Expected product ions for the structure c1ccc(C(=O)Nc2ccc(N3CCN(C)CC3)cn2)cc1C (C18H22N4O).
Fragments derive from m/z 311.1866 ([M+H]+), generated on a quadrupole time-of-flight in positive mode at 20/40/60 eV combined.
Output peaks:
MAJOR (> 30 %): 91.0544; 119.0511; 293.1763; 311.1873 | MODERATE (5–30 %): 133.0764; 135.0923; 148.0878; 176.1187 | MINOR (≤ 5 %): 70.0656; 97.0763; 121.0752; 133.0634; 136.0996; 161.0950; 236.1188; 254.1288
Ion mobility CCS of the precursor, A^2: 182.2
